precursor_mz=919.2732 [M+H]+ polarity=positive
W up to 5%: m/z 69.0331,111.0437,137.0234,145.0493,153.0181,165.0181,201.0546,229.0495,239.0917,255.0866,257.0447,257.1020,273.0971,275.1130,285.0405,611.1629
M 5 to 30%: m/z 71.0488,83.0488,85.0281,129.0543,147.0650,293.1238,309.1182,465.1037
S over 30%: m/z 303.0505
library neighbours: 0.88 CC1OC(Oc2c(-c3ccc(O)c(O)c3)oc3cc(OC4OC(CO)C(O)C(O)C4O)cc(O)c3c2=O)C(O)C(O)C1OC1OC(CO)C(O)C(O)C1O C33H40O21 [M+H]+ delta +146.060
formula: C39H50O25
fragments: 309.1182 C12H21O9+, 303.0505 C15H11O7+, 293.1238 C12H21O8+, 147.0650 C6H11O4+, 129.0543 C6H9O3+, 85.0281 C4H5O2+, 83.0488 C5H7O+, 71.0488 C4H7O+
class: Flavonoids / Flavonoid glycosides
np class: Shikimates and Phenylpropanoids / Flavonoids
smiles: CC1OC(OCC2OC(Oc3c(-c4ccc(O)c(O)c4)oc4cc(O)cc(O)c4c3=O)C(OC3OC(C)C(O)C(OC4OC(CO)C(O)C(O)C4O)C3O)C(O)C2O)C(O)C(O)C1O
reported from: Monteverdia aquifolia
instrument: Orbitrap ID-X
collision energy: NCE 15/20/60 merged
